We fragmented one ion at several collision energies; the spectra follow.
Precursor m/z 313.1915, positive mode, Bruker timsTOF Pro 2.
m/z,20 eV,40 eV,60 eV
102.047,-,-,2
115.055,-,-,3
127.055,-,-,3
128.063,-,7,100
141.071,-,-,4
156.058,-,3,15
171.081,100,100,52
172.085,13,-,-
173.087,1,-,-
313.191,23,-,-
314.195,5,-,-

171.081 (C12H11O+) dominates at low energy and 128.063 (C10H8+) at high energy.
Adduct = [M+H]+
Fragments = 171.081 C12H11O+; 156.058 C11H8O+; 128.063 C10H8+
Formula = C19H24N2O2
Name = 1-[(6-methoxynaphthalen-2-yl)methyl]-N-methylpiperidine-3-carboxamide
Smiles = C1(C(=O)NC)CCCN(Cc2ccc3cc(OC)ccc3c2)C1
